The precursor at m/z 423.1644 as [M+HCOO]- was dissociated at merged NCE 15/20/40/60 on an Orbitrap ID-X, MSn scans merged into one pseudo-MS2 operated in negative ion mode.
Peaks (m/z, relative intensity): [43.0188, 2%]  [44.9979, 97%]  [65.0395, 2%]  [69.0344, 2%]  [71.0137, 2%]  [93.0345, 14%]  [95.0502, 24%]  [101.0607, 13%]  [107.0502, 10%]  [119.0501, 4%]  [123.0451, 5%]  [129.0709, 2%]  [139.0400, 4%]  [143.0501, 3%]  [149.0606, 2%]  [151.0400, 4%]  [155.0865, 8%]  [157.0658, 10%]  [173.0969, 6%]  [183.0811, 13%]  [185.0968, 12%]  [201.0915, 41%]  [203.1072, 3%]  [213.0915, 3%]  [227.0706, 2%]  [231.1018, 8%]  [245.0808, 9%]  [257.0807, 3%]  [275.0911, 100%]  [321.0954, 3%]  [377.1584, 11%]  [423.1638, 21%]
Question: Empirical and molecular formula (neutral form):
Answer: C20H26O7
Question: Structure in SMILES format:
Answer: C1(C=O)=CCCC(CO)=CC2OC(=O)C(=C)C2C(OC(=O)C(C)CC)C1O
